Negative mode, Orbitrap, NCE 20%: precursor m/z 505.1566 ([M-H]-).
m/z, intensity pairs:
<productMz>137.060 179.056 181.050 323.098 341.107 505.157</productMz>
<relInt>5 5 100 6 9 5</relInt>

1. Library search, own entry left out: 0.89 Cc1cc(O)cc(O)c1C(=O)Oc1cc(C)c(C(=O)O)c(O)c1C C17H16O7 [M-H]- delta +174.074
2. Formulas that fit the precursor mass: C21H30O14 (+0.6 ppm), C23H27FN4O6S (+0.7 ppm), C17H30Cl2F2N6O5 (+3.2 ppm), C20H32Cl2F4N4S (-4.4 ppm); 216 CHNOPSFCl formulas within 5 ppm
3. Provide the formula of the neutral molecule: C21H30O14
4. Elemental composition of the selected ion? C21H29O14-
5. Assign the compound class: Organooxygen compounds / Carbohydrates and carbohydrate conjugates
6. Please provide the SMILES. COc1cc(O)cc(C)c1C(=O)OC1C(CO)OC(OC2C(O)C(O)C(O)C(O)C2O)C(O)C1O
